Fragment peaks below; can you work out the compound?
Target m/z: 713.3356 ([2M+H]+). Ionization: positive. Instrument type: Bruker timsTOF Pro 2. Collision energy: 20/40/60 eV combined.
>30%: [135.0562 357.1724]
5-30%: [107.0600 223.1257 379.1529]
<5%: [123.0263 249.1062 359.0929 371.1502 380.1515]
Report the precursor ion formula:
C38H43F2N8O4+
Which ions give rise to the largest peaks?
357.1724 C19H22FN4O2+, 107.0600 C6H7N2+
Identify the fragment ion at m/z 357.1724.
C19H22FN4O2+
State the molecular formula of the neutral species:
C19H21FN4O2
Which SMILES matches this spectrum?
O=C(c1ccc(F)cc1)N1CCCN(C(=O)c2c[nH]nc2C2CC2)CC1
